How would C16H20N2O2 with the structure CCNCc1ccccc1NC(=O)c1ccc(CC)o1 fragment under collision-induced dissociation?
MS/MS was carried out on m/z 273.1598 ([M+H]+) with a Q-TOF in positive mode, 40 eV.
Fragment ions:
strong, >30% | 123.0445 [C7H7O2+], 132.0449 [C8H6NO+]
medium, 5-30% | 104.0496 [C7H6N+], 130.0657 [C9H8N+], 154.0657 [C11H8N+], 172.0766 [C11H10NO+]
weak, <5% | 77.0388 [C6H5+], 127.0548
